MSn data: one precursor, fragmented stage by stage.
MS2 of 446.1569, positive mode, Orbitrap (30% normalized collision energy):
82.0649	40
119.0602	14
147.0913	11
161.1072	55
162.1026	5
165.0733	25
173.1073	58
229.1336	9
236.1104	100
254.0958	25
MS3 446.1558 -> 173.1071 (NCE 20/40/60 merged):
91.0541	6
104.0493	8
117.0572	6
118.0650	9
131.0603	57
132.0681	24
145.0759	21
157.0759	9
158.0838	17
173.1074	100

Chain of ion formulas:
C22H28N3O3S2+ -(C11H15NO3S2)-> C11H13N2+
Adduct: [M+H]+. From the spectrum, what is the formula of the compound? C22H27N3O3S2. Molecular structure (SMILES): CC(C)Sc1ccc(CC(=O)NCCN2c3ccccc3N(C3CC3)S2(=O)=O)cc1.
